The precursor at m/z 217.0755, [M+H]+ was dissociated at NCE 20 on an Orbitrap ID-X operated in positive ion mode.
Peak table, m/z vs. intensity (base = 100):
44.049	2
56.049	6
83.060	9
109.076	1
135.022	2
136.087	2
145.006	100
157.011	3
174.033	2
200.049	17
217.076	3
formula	C7H12N4O2S
smiles	Cn1cc(S(=O)(=O)N2CC(N)C2)cn1
